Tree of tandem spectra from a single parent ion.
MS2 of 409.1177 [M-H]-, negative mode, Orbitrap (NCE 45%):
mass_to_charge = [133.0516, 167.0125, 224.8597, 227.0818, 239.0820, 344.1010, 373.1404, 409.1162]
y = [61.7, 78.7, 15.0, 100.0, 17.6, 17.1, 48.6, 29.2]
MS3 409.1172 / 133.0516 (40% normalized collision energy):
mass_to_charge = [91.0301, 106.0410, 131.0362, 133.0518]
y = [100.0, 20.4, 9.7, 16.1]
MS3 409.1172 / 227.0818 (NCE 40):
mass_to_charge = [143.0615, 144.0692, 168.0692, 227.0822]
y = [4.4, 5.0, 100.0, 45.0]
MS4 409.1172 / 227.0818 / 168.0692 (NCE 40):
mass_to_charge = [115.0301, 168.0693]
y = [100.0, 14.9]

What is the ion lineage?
C20H18ClN6O2-, minus C14H13ClN2O2 gives C6H5N4-
formula: C20H19ClN6O2
smiles: COC(=O)c1ccc2nc(C3CCN(c4ncnc5[nH]cc(Cl)c45)CC3)[nH]c2c1
